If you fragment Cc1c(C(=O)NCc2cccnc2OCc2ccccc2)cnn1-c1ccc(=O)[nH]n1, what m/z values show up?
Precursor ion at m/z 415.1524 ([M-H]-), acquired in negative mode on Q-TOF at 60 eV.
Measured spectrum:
94.029 31 C5H4NO-
105.045 15
109.029 9
110.036 37
117.046 34 C7H5N2-
119.024 30
121.038 10
121.041 34 C6H5N2O-
132.032 12
134.035 100
145.041 16 C8H5N2O-
146.049 49
160.050 17
161.063 9
173.048 15 C8H5N4O-
175.063 9 C8H7N4O-
Collision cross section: 202.7
